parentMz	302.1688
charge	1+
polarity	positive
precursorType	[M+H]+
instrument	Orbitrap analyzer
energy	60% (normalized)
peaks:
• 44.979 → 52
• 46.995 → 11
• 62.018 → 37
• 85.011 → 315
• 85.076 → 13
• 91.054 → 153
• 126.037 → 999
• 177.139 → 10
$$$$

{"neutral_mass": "301.1613", "formula": "C17H23N3S", "rdbe": "8", "groups": "tertiary amine; benzene ring; piperazine; thiazole", "smiles": "Cc1nc(C)c(CN2CCN(Cc3ccccc3)CC2)s1", "name": "1-benzyl-4-[(2,4-dimethyl-1,3-thiazol-5-yl)methyl]piperazine"}
